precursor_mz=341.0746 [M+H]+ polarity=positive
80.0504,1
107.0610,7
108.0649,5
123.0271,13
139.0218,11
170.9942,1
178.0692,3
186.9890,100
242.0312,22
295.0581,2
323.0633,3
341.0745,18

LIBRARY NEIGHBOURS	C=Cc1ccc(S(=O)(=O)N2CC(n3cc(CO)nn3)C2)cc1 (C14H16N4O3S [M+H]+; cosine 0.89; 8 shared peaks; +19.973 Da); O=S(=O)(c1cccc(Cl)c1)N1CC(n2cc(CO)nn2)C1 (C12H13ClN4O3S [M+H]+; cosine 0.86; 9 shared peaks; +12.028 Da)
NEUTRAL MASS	340.0664
CANDIDATE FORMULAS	C16H15F2O4P (-0.8 ppm), C13H16N4O3S2 (+2.8 ppm), C23H13ClO (+5.4 ppm); 120 CHNOPSFCl formulas within 10 ppm
FORMULA	C13H16N4O3S2
PRECURSOR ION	C13H17N4O3S2+
FRAGMENTS	242.0312 C10H12NO2S2+; 186.9890 C7H7O2S2+; 123.0271 C7H7S+
SMILES	CSc1ccc(S(=O)(=O)N2CC(n3cc(CO)nn3)C2)cc1
NAME	(1-{1-[4-(methylsulfanyl)benzenesulfonyl]azetidin-3-yl}-1H-1,2,3-triazol-4-yl)methanol
INSTRUMENT	Bruker timsTOF Pro 2
COLLISION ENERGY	20 eV
CCS	184.2
